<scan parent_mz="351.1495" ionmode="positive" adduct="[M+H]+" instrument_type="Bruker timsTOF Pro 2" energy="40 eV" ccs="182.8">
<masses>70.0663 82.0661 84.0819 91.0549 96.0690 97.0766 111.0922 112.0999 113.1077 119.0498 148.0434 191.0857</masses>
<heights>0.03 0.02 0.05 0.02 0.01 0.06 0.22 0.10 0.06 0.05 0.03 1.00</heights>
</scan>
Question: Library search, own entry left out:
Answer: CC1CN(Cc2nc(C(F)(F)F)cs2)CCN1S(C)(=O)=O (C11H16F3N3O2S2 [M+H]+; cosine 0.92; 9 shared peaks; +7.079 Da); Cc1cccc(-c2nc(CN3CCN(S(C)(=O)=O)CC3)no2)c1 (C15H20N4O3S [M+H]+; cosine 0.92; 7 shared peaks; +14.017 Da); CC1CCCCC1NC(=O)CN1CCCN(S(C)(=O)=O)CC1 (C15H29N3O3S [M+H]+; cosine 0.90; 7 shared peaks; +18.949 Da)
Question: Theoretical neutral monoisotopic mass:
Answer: 350.1413
Question: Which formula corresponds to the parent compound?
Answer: C16H22N4O3S
Question: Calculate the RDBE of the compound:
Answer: 8
Question: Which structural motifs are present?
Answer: tertiary amine; sulfonamide; benzene ring; piperazine
Question: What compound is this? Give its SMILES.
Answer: Cc1ccccc1-c1nc(CN2CCN(S(C)(=O)=O)C(C)C2)no1
